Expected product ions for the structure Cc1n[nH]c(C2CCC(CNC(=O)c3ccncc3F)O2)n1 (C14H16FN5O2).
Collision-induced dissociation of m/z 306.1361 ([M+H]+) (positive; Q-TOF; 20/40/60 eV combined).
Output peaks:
76.0185 23
80.0499 37
92.0501 23
96.0251 161
107.0610 43
110.0718 27
112.0512 24
122.0722 90
124.0201 357
124.0875 24
134.0720 21
136.0879 59
148.0878 493
166.0984 73
288.1266 282
306.1367 999
Ion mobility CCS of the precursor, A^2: 169.5
